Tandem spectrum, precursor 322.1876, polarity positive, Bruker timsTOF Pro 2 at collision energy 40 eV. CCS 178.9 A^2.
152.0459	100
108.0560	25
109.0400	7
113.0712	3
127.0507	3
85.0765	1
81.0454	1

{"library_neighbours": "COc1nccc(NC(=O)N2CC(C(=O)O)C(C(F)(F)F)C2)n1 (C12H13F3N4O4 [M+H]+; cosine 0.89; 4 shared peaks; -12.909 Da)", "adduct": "[M+H]+", "formula": "C15H23N5O3", "smiles": "COc1nccc(NC(=O)N2CCN(C(=O)C(C)(C)C)CC2)n1"}
